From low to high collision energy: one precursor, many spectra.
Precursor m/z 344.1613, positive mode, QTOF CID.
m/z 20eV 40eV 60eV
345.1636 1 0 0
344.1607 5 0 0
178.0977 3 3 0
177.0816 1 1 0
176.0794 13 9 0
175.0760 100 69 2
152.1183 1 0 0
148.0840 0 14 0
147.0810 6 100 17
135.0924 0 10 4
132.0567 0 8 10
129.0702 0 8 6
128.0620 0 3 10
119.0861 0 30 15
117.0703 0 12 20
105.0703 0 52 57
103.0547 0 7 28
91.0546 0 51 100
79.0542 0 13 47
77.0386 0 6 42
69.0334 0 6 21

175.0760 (C11H11O2+) rules the low-energy spectrum, and 91.0546 (C7H7+) rules the high-energy one.
Q: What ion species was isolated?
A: [M+H]+
Q: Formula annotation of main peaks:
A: 175.0760 C11H11O2+; 147.0810 C10H11O+; 128.0620 C10H8+; 119.0861 C9H11+; 117.0703 C9H9+; 105.0703 C8H9+; 103.0547 C8H7+; 91.0546 C7H7+
Q: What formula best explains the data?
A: C18H21N3O4
Q: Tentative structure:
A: Cc1nnc(C2CN(C(=O)c3cc(C4CC4)oc3C3CC3)CCO2)o1
